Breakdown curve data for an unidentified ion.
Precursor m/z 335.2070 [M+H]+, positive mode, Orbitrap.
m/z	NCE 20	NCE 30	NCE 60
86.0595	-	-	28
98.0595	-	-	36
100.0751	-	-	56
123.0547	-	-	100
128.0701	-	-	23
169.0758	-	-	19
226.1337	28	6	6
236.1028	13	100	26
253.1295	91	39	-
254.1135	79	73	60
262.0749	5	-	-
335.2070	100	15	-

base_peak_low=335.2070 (C17H27N4O3+); base_peak_high=123.0547 (C6H7N2O+)
Question: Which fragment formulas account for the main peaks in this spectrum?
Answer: 253.1295 C11H17N4O3+; 236.1028 C11H14N3O3+; 123.0547 C6H7N2O+; 100.0751 C5H10NO+; 98.0595 C5H8NO+; 86.0595 C4H8NO+
Question: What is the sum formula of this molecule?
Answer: C17H26N4O3
Question: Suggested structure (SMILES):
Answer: Cc1cc(C(=O)N2CCOCC2)nn1CC(=O)NC1CCCCC1
